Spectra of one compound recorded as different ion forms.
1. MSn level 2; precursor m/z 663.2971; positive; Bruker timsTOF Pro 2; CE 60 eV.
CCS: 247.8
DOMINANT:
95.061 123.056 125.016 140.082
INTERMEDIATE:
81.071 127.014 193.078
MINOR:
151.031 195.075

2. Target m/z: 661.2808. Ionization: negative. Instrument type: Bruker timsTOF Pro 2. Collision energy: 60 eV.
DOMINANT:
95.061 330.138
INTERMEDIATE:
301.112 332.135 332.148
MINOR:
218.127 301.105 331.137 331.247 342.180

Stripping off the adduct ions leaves 331.1449 from 663.2971 as [2M+H]+, 331.1440 from 661.2808 as [2M-H]-.
formula: C18H22ClN3O
fragments: from the [2M-H]- precursor, 330.138 C18H21ClN3O-; 301.112 C17H18ClN2O-; 95.061 C5H7N2-
smiles: Cc1cc(CC(=O)NC2(c3ccc(Cl)cc3)CCCCC2)n[nH]1
